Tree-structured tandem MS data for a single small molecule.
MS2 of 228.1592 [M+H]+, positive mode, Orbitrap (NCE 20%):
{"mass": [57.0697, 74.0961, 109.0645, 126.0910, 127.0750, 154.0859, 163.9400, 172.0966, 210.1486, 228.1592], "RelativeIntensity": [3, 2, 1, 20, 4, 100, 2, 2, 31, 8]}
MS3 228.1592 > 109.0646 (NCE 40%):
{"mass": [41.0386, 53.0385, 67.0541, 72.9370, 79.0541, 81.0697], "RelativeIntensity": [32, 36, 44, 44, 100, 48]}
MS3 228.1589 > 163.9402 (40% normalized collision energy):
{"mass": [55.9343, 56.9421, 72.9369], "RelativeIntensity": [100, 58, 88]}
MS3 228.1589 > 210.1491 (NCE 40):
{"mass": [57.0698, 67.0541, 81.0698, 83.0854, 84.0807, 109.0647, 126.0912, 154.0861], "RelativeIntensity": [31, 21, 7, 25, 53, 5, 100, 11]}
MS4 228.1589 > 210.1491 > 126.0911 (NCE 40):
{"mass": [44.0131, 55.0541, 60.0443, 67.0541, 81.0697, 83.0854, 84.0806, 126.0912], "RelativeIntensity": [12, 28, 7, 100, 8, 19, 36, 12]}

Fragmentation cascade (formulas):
C12H22NO3+ -(C5H13NO2)-> C7H9O+
C12H22NO3+ -(H2O)-> C12H20NO2+ -(C5H8O)-> C7H12NO+
Which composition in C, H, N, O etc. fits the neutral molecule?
C12H21NO3
Output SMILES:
CC(C)(C)NC(=O)CC1(C(=O)O)CCCC1
